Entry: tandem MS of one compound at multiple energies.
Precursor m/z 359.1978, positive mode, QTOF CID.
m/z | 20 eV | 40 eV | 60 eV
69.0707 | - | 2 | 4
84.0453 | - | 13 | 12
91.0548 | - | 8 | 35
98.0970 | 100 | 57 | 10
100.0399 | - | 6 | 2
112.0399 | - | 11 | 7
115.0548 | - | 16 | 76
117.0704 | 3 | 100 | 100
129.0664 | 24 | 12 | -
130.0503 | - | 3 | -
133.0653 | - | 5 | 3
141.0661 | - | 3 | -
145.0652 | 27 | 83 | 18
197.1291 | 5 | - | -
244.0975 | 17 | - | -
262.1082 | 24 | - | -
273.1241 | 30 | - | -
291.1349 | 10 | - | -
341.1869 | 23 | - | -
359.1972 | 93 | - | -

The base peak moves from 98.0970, C6H12N+, at the lowest energy to 117.0704, C9H9+, at the highest.
Name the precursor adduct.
[M+H]+
Write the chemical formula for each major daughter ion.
341.1869 C20H25N2O3+; 291.1349 C15H19N2O4+; 273.1241 C15H17N2O3+; 262.1082 C14H16NO4+; 244.0975 C14H14NO3+; 145.0652 C10H9O+; 129.0664 C5H9N2O2+; 117.0704 C9H9+
Write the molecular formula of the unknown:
C20H26N2O4
Deduced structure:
C(NC(=O)C1CC(=O)N(C2CCCC2)C1)C(Cc1ccccc1)C(=O)O
